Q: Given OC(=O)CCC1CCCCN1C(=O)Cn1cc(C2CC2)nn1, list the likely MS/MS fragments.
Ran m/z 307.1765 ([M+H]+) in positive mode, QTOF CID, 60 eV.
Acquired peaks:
77.0390:15[C6H5+] 79.0546:12[C6H7+] 80.0497:10[C5H6N+] 81.0706:16[C6H9+] 82.0654:32[C5H8N+] 84.0447:16[C4H6NO+] 84.0811:12[C5H10N+] 91.0546:6[C7H7+] 93.0574:8[C6H7N+] 93.0703:12[C7H9+] 94.0659:22[C6H8N+] 95.0861:17[C7H11+] 96.0812:15[C6H10N+] 98.0969:8[C6H12N+] 110.0605:36[C6H8NO+] 110.0972:38[C7H12N+] 120.0816:10[C8H10N+] 122.0973:9[C8H12N+] 138.0921:66[C8H12NO+] 140.1080:100[C8H14NO+]
Ion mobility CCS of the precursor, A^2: 174.3
